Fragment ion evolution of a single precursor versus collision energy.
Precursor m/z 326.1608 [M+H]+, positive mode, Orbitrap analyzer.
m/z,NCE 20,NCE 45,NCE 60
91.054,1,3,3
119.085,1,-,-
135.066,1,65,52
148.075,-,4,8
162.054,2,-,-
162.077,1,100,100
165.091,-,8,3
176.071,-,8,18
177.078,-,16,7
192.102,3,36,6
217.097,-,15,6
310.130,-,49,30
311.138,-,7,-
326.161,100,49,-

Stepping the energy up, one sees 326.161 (C17H20N5O2+) lose its lead to 162.077 (C7H8N5+).
Question: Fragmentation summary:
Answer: 310.130 C16H16N5O2+; 192.102 C11H14NO2+; 177.078 C10H11NO2+; 176.071 C10H10NO2+; 162.077 C7H8N5+; 135.066 C6H7N4+
Question: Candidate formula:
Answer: C17H19N5O2
Question: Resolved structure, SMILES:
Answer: COc1cc2c(cc1OC)CN(c1ccc3nnc(C)n3n1)CC2
